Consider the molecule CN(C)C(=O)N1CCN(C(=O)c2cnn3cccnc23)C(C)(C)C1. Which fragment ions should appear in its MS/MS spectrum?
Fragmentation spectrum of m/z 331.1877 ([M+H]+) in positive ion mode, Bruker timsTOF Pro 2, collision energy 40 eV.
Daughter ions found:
mass=72.045;height=3  mass=98.097;height=10  mass=118.040;height=4  mass=145.051;height=11  mass=146.035;height=100  mass=169.134;height=3  mass=189.077;height=12  mass=242.140;height=4
Ion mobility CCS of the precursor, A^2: 174.4
